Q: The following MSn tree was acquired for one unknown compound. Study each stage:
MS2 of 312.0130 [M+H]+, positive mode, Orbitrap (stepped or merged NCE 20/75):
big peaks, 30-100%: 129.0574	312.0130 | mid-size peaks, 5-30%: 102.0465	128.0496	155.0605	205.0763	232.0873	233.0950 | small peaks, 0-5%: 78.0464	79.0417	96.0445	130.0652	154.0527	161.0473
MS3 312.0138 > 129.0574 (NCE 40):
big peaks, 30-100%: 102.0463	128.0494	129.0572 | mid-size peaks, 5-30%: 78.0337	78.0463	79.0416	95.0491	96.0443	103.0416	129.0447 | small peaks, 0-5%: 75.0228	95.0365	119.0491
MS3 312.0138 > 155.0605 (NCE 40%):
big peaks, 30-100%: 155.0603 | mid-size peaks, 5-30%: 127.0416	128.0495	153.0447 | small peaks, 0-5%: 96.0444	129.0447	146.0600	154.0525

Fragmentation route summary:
C15H11BrN3+ -(C5H4BrN)-> C10H7N2+
Based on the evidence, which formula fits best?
C15H10BrN3
Give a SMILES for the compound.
Brc1cc(-c2ccccn2)nc(-c2ccccn2)c1
Library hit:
4'-Bromo-2,2':6',2''-terpyridine
